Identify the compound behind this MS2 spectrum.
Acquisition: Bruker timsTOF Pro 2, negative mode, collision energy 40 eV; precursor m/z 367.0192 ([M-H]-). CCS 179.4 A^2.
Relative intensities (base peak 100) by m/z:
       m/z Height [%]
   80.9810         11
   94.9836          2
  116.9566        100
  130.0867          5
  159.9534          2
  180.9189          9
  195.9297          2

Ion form [M-H]-; neutral M computed as 367.0192 + 1.0073 = 368.0265.
Of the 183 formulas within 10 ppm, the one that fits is C12H17ClN2O5S2 (-0.7 ppm, RDBE 5).
Taking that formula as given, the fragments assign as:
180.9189 C4H2ClO2S2-, loss of C8H14N2O3
130.0867 C6H12NO2-, loss of C6H4ClNO3S2
116.9566 C4H2ClS-, loss of C8H14N2O5S
80.9810 C4HS-, loss of C8H15ClN2O5S
It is (2S)-2-[2-(5-chlorothiophene-2-sulfonamido)acetamido]hexanoic acid, C12H17ClN2O5S2; SMILES string CCCCC(NC(=O)CNS(=O)(=O)c1ccc(Cl)s1)C(=O)O.
